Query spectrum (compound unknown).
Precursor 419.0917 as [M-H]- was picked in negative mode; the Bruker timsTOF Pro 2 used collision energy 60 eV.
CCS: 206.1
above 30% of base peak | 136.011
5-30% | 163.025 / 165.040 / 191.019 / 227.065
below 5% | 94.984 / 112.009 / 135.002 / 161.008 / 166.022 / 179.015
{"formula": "C18H15F3N6OS", "smiles": "Cc1nn(Cc2ccccc2)c2sc(C(=O)NCc3nc(C(F)(F)F)n[nH]3)cc12"}
